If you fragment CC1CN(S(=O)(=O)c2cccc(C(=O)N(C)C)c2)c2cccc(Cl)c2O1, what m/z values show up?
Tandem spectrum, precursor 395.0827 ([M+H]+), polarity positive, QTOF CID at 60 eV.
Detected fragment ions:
m/z | Relative (%) | assignment
----- | ----- | -----
154.006 | 100 | C7H5ClNO+
149.084 | 65 | 
104.026 | 45 | 
105.034 | 20 | C7H5O+
146.061 | 14 | C9H8NO+
76.031 | 12 | C6H4+
167.014 | 12 | 
99.000 | 11 | C5H4Cl+
126.995 | 11 | 
182.038 | 8 | C9H9ClNO+
142.006 | 7 | C6H5ClNO+
77.039 | 7 | C6H5+
148.076 | 7 | C9H10NO+
118.066 | 6 | C8H8N+
121.089 | 5 | C8H11N+
183.045 | 5 | 
119.073 | 4 | C8H9N+
141.011 | 4 | C7H6ClO+
91.055 | 4 | C7H7+
72.045 | 3 | C3H6NO+
CCS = 181.1
